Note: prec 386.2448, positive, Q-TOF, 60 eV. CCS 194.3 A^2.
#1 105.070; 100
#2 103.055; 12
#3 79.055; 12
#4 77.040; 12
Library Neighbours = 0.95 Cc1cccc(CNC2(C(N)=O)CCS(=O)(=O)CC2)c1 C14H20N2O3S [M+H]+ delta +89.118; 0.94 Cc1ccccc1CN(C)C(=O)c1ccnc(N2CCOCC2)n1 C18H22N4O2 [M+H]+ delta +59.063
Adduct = [M+H]+
Formula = C22H31N3O3
Fragments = 105.070 C8H9+, 79.055 C6H7+, 77.040 C6H5+
Smiles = Cc1ccc(CN2CC(C(=O)N3CCC(NC(=O)C(C)C)CC3)CC2=O)cc1
